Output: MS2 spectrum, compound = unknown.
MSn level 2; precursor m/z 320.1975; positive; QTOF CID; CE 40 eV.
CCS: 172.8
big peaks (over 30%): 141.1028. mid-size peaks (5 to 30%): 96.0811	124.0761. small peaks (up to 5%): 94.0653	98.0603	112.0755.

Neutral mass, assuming [M+H]+: 320.1975 - 1.0073 = 319.1902 Da.
Accurate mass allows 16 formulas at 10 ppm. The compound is C17H25N3O3 (+2.0 ppm, 7 rings plus double bonds).
Breaking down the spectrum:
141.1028 C7H13N2O+, loss of C10H13NO2
124.0761 C7H10NO+, loss of C10H16N2O2
98.0603 C5H8NO+, loss of C12H18N2O2
96.0811 C6H10N+, loss of C11H16N2O3
Substructures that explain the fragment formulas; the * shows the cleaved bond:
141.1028 *C(C)N1CCC(C(N)=O)C1
96.0811 *C1CCN(C(*)C)C1
All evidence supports C17H25N3O3 with the connectivity c1cc(CCNC(=O)C(C)N2CCC(C(N)=O)C2)ccc1OC.
